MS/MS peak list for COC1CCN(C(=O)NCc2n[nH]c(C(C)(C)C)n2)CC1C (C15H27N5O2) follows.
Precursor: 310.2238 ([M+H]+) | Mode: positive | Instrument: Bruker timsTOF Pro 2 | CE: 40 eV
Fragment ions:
strong (>30%): 138.1036 [C7H12N3+] 181.1094 [C8H13N4O+]
medium (5-30%): 81.0706 [C6H9+] 82.0662 [C5H8N+] 83.0736 [C5H9N+] 84.0816 [C5H10N+] 96.0817 [C6H10N+] 98.0974 [C6H12N+] 112.1128 [C7H14N+] 124.0764 [C7H10NO+] 130.1235 [C7H16NO+] 156.1040 [C8H14NO2+]
weak (<5%): 88.0401 97.0890 [C6H11N+] 110.0973 [C7H12N+] 114.0557 [C5H8NO2+]
